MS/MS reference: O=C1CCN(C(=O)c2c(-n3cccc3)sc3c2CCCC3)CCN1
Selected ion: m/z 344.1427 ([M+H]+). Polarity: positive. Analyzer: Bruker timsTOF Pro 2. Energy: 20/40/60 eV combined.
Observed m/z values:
230.065 100
202.069 14
168.082 8
169.089 6
174.038 3
187.046 3
154.066 3
203.064 3
CCS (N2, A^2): 173.9
